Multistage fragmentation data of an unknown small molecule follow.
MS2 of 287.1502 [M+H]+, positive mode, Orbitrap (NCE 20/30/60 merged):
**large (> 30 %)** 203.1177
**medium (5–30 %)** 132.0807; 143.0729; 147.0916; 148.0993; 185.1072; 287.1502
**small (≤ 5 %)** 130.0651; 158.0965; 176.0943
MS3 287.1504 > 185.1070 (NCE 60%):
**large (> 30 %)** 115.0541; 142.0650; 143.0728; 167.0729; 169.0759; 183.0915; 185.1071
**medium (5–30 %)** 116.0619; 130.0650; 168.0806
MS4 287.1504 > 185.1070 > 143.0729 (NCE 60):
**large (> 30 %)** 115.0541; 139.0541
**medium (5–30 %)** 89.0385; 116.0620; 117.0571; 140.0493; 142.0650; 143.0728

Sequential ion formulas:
C15H19N4O2+ -(C3H6N2O2)-> C12H13N2+ -(C2H4N)-> C10H9N+
Question: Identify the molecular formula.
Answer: C15H18N4O2
Question: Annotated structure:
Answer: Cc1noc(C(C)Nc2ccc3c(c2)CCCC(=O)N3)n1
